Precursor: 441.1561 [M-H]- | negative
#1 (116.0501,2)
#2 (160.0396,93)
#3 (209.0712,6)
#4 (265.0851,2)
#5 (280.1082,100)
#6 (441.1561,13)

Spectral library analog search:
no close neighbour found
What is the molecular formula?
C25H22N4O4
Fragment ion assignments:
280.1082 C16H14N3O2-, 160.0396 C9H6NO2-
Canonical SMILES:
COc1ccc(-n2c(C)nc3ccc(NC(=O)CNC(=O)c4ccccc4)cc3c2=O)cc1
Instrument:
Orbitrap ID-X
CE:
NCE 30%
